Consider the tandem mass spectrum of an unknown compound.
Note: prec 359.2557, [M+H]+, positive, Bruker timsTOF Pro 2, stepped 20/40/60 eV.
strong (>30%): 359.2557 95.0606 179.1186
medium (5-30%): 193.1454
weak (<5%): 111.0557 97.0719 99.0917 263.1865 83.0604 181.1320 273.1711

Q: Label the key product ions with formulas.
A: 193.1454 C10H17N4+; 179.1186 C10H15N2O+; 111.0557 C5H7N2O+; 99.0917 C5H11N2+; 95.0606 C5H7N2+
Q: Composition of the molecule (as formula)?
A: C19H30N6O
Q: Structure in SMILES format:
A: Cn1cc(CN2CCN(CC3CCCOC3c3nccn3C)CC2)cn1
